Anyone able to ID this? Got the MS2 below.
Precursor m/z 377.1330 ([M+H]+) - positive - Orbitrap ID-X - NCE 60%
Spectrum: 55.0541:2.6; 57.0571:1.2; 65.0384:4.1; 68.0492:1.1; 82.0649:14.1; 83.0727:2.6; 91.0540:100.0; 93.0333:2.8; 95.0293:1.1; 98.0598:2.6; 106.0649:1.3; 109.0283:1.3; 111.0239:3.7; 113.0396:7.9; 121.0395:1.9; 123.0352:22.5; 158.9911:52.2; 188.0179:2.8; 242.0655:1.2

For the [M+H]+ case the neutral comes to 377.1330 - 1.0073 = 376.1257 Da.
67 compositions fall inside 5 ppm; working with C19H21FN2O3S (+0.1 ppm; RDBE 10).
Annotated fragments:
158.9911 C6H4FO2S+, loss of C13H18N2O
91.0540 C7H7+, loss of C12H15FN2O3S; benzyl/tropylium
82.0649 C5H8N+, loss of C14H14FNO3S
65.0384 C5H5+, loss of C14H17FN2O3S
Fragments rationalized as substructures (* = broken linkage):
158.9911 *S(=O)(=O)c1ccccc1F
91.0540 *Cc1ccccc1
82.0649 *C1CCN(*)CC1
Our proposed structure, O=C(NCc1ccccc1)C1CCN(S(=O)(=O)c2ccccc2F)CC1, matches the formula C19H21FN2O3S.
